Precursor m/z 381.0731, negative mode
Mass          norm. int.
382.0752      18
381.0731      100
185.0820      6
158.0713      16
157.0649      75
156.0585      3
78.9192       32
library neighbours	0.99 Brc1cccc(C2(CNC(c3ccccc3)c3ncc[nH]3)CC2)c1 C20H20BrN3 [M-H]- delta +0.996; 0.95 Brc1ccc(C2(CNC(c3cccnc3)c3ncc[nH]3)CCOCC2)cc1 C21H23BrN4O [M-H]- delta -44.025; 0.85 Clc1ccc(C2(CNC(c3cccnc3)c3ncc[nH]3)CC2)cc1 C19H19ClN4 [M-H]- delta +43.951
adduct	[M-H]-
formula	C19H19BrN4
diagnostic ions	78.9192 = bromide
groups	secondary amine, benzene ring, pyridine, imidazole, aryl bromide
smiles	Brc1cccc(C2(CNC(c3cccnc3)c3ncc[nH]3)CC2)c1
name	{[1-(3-bromophenyl)cyclopropyl]methyl}[(1H-imidazol-2-yl)(pyridin-3-yl)methyl]amine
instrument	Bruker timsTOF Pro 2
collision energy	stepped 20/40/60 eV
ccs	187.9
